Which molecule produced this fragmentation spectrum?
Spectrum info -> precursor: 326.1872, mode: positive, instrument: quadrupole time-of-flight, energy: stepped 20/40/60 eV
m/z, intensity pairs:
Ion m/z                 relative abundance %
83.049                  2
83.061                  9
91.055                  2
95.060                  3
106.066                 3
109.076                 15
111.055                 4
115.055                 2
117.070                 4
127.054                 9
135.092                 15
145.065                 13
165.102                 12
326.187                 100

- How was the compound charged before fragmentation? [M+H]+
- Top-ranked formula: C19H23N3O2
- Putative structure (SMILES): Cn1cncc1C1CC(NC(=O)C2CC2c2ccccc2)CCO1
